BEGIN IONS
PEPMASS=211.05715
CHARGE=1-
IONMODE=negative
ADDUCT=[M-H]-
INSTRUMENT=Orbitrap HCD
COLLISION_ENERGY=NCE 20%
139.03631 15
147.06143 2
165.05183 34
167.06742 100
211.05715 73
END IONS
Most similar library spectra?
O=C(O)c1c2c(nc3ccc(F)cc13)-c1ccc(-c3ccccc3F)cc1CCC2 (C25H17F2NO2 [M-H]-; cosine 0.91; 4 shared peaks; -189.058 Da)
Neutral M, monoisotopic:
212.0649
What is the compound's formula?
C11H10F2O2
Unsaturation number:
6
Give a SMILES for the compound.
CC1(c2ccc(F)c(F)c2)CC1C(=O)O
